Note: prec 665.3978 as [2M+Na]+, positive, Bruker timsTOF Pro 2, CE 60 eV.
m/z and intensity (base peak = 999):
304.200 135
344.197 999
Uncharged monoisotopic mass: 321.2052. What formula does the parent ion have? C34H54N6NaO6+. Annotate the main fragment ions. 304.200 C15H27N3NaO2+. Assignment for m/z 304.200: C15H27N3NaO2+. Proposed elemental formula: C17H27N3O3. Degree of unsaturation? 6. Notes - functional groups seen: amide; alcohol; methoxy; pyrrolidine; pyrazole. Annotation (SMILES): COCCn1ccc(C(=O)N2CCCC2C2CCCCC2O)n1. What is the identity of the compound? 2-{1-[1-(2-methoxyethyl)-1H-pyrazole-3-carbonyl]pyrrolidin-2-yl}cyclohexan-1-ol.
